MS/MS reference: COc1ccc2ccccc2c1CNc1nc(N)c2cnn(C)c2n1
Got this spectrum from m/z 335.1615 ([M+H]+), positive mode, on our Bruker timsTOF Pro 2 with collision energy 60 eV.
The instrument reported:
94.0409 36
115.0548 671 C9H7+
119.0359 61 C5H3N4+
121.0515 91
128.0628 54 C10H8+
141.0704 999 C11H9+
148.0624 369 C6H6N5+
177.0893 93 C7H9N6+
